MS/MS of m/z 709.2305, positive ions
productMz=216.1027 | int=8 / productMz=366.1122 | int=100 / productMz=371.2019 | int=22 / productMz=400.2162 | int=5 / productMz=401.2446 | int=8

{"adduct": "[2M+Na]+", "formula": "C19H18FNO4", "smiles": "O=C(c1ccc(CO)c(F)c1)N1CCCC1c1ccc2c(c1)OCO2", "instrument": "Bruker timsTOF Pro 2", "collision_energy": "40 eV", "ccs": "292.0"}
